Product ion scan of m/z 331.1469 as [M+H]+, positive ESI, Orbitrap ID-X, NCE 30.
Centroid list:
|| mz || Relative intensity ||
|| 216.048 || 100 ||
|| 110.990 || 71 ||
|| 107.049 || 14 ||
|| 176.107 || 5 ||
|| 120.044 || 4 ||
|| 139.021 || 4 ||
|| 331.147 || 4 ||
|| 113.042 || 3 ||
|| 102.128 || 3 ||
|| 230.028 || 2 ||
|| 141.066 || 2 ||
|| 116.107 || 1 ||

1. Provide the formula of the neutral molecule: C18H22N2O2S
2. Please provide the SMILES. CC1CN(Cc2ccc(NC(=O)c3cccs3)cc2)CC(C)O1
